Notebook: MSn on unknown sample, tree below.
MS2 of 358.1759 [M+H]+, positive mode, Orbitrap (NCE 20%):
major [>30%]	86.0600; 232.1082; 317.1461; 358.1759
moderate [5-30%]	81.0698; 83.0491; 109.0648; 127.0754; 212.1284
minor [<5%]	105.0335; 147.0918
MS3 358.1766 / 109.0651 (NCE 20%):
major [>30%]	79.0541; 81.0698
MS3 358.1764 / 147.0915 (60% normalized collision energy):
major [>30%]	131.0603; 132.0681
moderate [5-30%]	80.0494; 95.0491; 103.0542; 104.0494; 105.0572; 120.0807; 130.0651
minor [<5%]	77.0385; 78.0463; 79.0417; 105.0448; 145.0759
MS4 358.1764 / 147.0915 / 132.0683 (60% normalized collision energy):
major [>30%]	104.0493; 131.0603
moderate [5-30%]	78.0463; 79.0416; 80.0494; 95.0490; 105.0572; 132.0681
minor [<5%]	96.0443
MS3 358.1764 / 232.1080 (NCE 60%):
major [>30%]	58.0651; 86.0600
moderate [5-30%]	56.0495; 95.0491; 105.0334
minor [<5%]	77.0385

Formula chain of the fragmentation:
C19H24N3O4+, minus C12H15N3O3 gives C7H9O+
C19H24N3O4+, minus C10H13NO4 gives C9H11N2+, minus CH3 gives C8H8N2+
C19H24N3O4+, minus C7H10O2 gives C12H14N3O2+
FORMULA: C19H23N3O4
SMILES: O=C(CCC1CCOC1)N1CCOCC1c1noc(-c2ccccc2)n1
